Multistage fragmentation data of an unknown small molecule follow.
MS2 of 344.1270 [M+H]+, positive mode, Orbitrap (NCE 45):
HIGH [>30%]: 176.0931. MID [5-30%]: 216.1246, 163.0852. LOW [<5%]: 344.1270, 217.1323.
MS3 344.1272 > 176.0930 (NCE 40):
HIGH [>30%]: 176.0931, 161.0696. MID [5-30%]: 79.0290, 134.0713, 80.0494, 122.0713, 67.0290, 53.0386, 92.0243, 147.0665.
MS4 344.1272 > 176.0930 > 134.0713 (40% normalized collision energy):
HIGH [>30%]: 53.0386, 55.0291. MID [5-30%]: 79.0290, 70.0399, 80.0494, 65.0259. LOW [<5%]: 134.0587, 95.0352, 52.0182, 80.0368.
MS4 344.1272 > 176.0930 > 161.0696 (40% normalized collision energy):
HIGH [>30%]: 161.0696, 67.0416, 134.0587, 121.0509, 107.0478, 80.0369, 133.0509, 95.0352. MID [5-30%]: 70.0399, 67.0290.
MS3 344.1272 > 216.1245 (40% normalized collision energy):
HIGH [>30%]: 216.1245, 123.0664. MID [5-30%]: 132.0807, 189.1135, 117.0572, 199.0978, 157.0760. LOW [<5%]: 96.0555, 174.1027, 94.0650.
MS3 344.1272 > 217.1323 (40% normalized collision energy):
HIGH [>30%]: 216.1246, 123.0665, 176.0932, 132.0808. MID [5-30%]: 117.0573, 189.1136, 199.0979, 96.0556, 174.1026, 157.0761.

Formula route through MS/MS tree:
C17H19ClN5O+ -(C9H9ClO)-> C8H10N5+ -(CH2N2)-> C7H8N3+
C17H19ClN5O+ -(C9H9ClO)-> C8H10N5+ -(CH3)-> C7H7N5+
C17H19ClN5O+ -(C6H5ClO)-> C11H14N5+
C17H19ClN5O+ -(C6H4ClO)-> C11H15N5+
Q: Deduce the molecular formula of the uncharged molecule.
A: C17H18ClN5O
Q: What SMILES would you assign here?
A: CCc1cc(N2CCC(Oc3ccc(Cl)cc3)C2)n2ncnc2n1
